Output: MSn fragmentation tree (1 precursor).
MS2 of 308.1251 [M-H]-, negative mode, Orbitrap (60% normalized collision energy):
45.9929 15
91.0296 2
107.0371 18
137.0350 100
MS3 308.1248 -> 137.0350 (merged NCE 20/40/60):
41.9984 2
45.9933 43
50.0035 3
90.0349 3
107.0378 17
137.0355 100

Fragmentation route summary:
C14H18N3O5- -(C8H13NO3)-> C6H5N2O2-
Formula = C14H19N3O5
Smiles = O=C(CCN1CC(O)CC1CO)Nc1ccccc1[N+](=O)[O-]
